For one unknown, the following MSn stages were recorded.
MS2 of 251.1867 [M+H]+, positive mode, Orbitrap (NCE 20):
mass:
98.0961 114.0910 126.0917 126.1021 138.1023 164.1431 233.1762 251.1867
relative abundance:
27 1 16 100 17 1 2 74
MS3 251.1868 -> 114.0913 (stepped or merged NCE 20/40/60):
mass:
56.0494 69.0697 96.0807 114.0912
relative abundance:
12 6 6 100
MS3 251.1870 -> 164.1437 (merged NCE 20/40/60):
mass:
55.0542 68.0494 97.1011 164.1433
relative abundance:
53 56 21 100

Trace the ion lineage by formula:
C13H23N4O+ -(C7H11N3)-> C6H12NO+
{"formula": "C13H22N4O", "smiles": "CC(C)c1cc(NC(=O)C2(C)CCCNC2)n[nH]1"}
